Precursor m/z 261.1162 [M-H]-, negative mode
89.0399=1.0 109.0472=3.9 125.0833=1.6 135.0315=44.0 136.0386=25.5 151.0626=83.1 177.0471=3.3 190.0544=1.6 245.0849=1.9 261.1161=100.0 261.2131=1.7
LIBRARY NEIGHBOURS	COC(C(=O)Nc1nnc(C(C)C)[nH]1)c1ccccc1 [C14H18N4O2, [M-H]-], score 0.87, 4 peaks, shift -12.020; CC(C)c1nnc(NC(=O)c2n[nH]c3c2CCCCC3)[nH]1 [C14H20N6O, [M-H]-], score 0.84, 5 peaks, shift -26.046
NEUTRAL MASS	262.1230
FORMULA	C13H15FN4O
FRAGMENTS	151.0626 C6H7N4O-; 136.0386 C5H4N4O-; 135.0315 C5H3N4O-; 109.0472 C7H6F-
NAME	5-fluoro-2-methyl-N-[5-(propan-2-yl)-4H-1,2,4-triazol-3-yl]benzamide
SMILES	Cc1ccc(F)cc1C(=O)Nc1nnc(C(C)C)[nH]1
INSTRUMENT	Bruker timsTOF Pro 2
COLLISION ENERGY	20/40/60 eV combined
CCS	162.6
